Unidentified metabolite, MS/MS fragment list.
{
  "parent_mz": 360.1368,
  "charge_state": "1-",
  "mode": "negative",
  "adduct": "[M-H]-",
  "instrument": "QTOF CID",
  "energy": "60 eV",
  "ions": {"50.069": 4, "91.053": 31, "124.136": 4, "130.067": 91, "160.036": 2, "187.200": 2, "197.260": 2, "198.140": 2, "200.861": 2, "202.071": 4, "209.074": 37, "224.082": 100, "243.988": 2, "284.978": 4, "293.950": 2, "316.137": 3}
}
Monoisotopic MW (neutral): 361.1426. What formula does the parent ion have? C21H18N3O3-. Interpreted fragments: 209.074 C13H9N2O-; 130.067 C9H8N-. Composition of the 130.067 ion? C9H8N-. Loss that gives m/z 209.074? C8H9NO2. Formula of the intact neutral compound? C21H19N3O3. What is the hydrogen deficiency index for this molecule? 14. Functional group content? carboxylic acid, amide, benzene ring, pyrazole. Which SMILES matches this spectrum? O=C(O)C1Cc2ccccc2CN1C(=O)c1cnn(Cc2ccccc2)c1.
